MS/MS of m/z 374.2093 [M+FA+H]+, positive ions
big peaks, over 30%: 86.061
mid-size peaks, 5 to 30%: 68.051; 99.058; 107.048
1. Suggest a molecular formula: C19H25N3O2
2. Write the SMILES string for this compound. COc1ccccc1C1CC1C(=O)Nc1cc(C)nn1C(C)(C)C
3. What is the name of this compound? N-(1-tert-butyl-3-methyl-1H-pyrazol-5-yl)-2-(2-methoxyphenyl)cyclopropane-1-carboxamide
4. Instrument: Bruker timsTOF Pro 2
5. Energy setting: 40 eV
6. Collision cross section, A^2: 194.0
